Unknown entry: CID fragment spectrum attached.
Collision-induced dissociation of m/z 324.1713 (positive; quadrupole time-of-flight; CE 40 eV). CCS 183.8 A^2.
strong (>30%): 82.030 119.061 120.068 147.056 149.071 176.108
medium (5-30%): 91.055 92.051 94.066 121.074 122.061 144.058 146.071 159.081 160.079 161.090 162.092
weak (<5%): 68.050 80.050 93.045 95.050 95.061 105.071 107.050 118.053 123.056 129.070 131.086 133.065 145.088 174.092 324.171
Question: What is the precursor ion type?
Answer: [M+H]+
Question: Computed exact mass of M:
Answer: 323.1634
Question: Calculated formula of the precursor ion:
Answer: C19H22N3O2+
Question: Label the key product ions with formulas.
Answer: 176.108 C11H14NO+; 159.081 C11H11O+; 149.071 C8H9N2O+; 147.056 C8H7N2O+; 144.058 C8H6N3+; 120.068 C7H8N2+; 119.061 C7H7N2+; 82.030 C4H4NO+
Question: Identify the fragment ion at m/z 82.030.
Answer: C4H4NO+
Question: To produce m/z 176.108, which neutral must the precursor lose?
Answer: C8H8N2O
Question: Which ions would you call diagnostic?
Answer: 91.055 = benzyl/tropylium
Question: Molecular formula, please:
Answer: C19H21N3O2
Question: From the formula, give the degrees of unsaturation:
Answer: 11
Question: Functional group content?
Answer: amide; methoxy; benzene ring; pyrrolidine; pyrimidine
Question: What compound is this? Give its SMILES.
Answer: COc1ccccc1C1CCN(C(=O)c2cnc(C3CC3)nc2)C1
